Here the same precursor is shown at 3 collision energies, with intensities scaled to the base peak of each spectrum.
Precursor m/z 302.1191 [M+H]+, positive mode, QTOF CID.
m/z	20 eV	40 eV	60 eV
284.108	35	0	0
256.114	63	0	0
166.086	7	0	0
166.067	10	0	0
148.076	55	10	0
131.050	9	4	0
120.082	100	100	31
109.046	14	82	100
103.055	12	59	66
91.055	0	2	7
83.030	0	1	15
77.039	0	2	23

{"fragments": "284.108 C17H15FNO2+; 256.114 C16H15FNO+; 109.046 C7H6F+; 77.039 C6H5+", "formula": "C17H16FNO3", "smiles": "O=C(Cc1ccccc1F)NCC(C(=O)O)c1ccccc1", "name": "3-[2-(2-fluorophenyl)acetamido]-2-phenylpropanoic acid"}
